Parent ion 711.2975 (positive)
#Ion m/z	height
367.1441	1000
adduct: [2M+Na]+
neutral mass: 344.1536
formula: C19H21FN2O3
instrument: Bruker timsTOF Pro 2
collision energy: 20/40/60 eV combined
ccs: 269.5
